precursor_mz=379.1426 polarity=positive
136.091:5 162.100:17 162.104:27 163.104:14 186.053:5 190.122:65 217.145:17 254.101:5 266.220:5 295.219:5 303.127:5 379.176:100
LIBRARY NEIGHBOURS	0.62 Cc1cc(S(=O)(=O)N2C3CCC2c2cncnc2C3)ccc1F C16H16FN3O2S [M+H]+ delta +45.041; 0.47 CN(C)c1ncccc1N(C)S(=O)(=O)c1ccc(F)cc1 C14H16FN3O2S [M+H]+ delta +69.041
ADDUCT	[M+Na]+
NEUTRAL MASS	356.1536
CANDIDATE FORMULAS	C20H21FN2O3 (-0.7 ppm), C20H24ClF3 (+4.3 ppm), C10H22F2N8O2S (-5.8 ppm), C15H27ClF2N2OS (+9.3 ppm); 68 CHNOPSFCl formulas within 10 ppm
FORMULA	C20H21FN2O3
FRAGMENTS	303.127 C18H17FN2Na+; 217.145 C12H20NNaO+; 190.122 C12H16NO+; 186.053 C9H9NNaO2+
RDBE	11
GROUPS	amide; methoxy; benzene ring; piperazine; aryl fluoride
SMILES	COc1cccc(CC(=O)N2CCN(C(=O)c3cccc(F)c3)CC2)c1
INSTRUMENT	Bruker timsTOF Pro 2
COLLISION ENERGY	40 eV
CCS	180.6
